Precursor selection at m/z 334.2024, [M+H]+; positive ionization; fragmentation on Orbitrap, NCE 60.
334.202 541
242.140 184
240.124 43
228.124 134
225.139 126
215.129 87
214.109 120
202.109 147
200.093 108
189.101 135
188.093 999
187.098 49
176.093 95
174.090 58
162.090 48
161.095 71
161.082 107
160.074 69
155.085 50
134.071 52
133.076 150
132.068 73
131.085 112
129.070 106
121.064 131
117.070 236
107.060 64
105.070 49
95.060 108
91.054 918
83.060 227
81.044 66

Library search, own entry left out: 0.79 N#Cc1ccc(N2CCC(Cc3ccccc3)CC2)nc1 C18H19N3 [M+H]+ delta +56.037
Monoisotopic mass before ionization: 333.1953
What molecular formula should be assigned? C20H23N5
Assign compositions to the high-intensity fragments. 242.140 C13H16N5+; 188.093 C9H10N5+; 117.070 C9H9+; 91.054 C7H7+; 83.060 C4H7N2+
Which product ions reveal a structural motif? 91.054 = benzyl/tropylium
Annotation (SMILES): Cc1cnn(-c2cc(N3CCC(Cc4ccccc4)CC3)ncn2)c1
